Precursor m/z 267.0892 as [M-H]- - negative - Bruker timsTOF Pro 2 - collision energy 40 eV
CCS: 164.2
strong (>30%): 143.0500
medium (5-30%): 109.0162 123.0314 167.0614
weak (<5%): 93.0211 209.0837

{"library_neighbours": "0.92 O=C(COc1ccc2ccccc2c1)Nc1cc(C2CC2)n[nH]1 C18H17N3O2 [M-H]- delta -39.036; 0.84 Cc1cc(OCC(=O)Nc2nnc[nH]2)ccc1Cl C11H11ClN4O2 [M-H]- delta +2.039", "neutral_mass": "268.0960", "formula": "C14H12N4O2", "fragments": "143.0500 C10H7O-, 123.0314 C4H3N4O-, 109.0162 C3HN4O-", "groups": "amide, benzene ring", "smiles": "c1ccc2c(OCC(=O)Nc3nnc[nH]3)cccc2c1"}
